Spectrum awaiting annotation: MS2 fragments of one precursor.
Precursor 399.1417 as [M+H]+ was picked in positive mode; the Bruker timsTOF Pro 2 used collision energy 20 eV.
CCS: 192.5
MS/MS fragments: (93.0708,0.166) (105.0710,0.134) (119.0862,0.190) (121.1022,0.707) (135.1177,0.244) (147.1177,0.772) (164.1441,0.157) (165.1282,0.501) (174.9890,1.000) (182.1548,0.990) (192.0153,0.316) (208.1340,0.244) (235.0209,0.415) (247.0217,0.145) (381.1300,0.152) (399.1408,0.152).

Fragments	208.1340 C12H18NO2+; 192.0153 C6H10NO2S2+; 182.1548 C11H20NO+; 174.9890 C6H7O2S2+; 165.1282 C11H17O+; 147.1177 C11H15+; 135.1177 C10H15+; 121.1022 C9H13+
Formula	C18H26N2O4S2
Rdbe	7
Smiles	CS(=O)(=O)c1ccc(CNC(=O)N2CC3(CCC3)C2C2CCOCC2)s1
